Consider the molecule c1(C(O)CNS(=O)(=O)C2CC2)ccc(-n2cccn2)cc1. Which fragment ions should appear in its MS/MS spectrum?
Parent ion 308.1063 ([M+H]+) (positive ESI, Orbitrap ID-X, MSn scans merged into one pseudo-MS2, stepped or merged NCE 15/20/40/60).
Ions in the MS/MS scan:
MINOR [<5%]: 77.0385 [C6H5+] 103.0541 [C8H7+] 117.0573 [C8H7N+] 131.0729 134.0600 [C8H8NO+] 173.0712 [C10H9N2O+] 308.1059 [C14H18N3O3S+]
MODERATE [5-30%]: 89.0385 [C7H5+] 90.0464 [C7H6+] 116.0494 [C8H6N+] 130.0651 144.0556 156.0681 157.0759 [C10H9N2+] 158.0838 [C10H10N2+]
MAJOR [>30%]: 184.0869 [C11H10N3+] 185.0947 290.0958 [C14H16N3O2S+]
